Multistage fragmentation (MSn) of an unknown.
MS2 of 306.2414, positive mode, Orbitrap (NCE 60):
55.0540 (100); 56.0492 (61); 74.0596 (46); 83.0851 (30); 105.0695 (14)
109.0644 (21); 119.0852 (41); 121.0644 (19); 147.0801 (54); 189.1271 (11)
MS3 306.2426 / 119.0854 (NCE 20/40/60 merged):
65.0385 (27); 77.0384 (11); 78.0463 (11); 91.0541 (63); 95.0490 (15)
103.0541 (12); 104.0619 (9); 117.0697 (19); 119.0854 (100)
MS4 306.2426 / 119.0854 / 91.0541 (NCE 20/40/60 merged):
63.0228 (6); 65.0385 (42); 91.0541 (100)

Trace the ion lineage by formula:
C19H32NO2+, minus C10H21NO2 gives C9H11+, minus C2H4 gives C7H7+
Q: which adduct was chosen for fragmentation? [M+H]+. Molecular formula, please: C19H31NO2. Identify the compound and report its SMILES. Cc1ccc(C(C)C)c(OCC(O)CNC2CCCCC2)c1.
